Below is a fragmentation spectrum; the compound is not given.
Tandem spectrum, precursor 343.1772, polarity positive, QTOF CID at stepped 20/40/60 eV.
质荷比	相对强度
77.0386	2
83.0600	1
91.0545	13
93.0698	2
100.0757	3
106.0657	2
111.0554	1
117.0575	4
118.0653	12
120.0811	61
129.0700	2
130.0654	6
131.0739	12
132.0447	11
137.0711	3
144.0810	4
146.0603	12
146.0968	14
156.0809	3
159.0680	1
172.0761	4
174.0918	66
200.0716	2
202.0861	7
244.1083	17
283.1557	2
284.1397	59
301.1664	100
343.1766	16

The [M+H]+ assignment implies a neutral mass of 343.1772 - 1.0073 = 342.1699 Da.
Candidates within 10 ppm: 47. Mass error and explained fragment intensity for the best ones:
C18H22N4O3 +2.1 ppm, 100%
C12H23N8O2P +5.2 ppm, 100%
C11H19FN10O2 +6.7 ppm, 100%
Tied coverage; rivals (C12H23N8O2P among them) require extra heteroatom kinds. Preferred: C18H22N4O3, +2.1 ppm, RDBE 10.
So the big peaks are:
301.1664 C16H21N4O2+, loss of ketene (C2H2O)
284.1397 C16H18N3O2+, loss of C2H5NO
244.1083 C13H14N3O2+, loss of C5H9NO
174.0918 C11H12NO+, loss of C7H11N3O2
146.0968 C10H12N+, loss of C8H11N3O3
131.0739 C9H9N+, loss of C9H14N3O3
120.0811 C8H10N+, loss of C10H13N3O3
118.0653 C8H8N+, loss of C10H15N3O3
91.0545 C7H7+, loss of C11H16N4O3
Identified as CC(=O)NC(C)(C)c1noc(C2CC(=O)N(c3ccc(C)cc3)C2)n1 (molecular formula C18H22N4O3).
Stereochemistry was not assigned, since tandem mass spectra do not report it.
